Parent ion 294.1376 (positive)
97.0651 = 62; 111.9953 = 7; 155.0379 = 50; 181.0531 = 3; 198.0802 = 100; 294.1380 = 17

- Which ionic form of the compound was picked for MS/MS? [M+H]+
- what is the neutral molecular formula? C15H20ClN3O
- Identify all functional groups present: amide; pyridine; piperazine; aryl chloride
- Predicted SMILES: CC1(C)CC1C(=O)N1CCN(c2ccc(Cl)cn2)CC1
- MS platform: Bruker timsTOF Pro 2
- Energy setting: 20/40/60 eV combined
- Collision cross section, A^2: 168.0
